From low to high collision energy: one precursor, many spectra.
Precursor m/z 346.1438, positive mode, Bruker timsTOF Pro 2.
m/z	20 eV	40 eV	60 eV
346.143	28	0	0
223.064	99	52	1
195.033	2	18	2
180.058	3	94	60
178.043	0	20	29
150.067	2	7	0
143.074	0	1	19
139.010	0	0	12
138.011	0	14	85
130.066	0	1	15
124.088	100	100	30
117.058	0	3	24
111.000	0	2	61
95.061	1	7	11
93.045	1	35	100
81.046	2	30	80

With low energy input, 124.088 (C6H10N3+) is the prominent product ion; with high energy input, 93.045 (C5H5N2+) is.
How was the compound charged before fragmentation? [M+H]+
Main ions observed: 223.064 C11H12ClN2O+; 195.033 C9H8ClN2O+; 180.058 C10H11ClN+; 178.043 C10H9ClN+; 143.074 C10H9N+; 138.011 C7H5ClN+; 130.066 C9H8N+; 124.088 C6H10N3+
What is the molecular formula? C17H20ClN5O
Proposed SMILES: N(C(=O)N(C)Cc1cnccn1)C1CCN(c2ccc(Cl)cc2)C1
Name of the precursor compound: 3-[1-(4-chlorophenyl)pyrrolidin-3-yl]-1-methyl-1-[(pyrazin-2-yl)methyl]urea
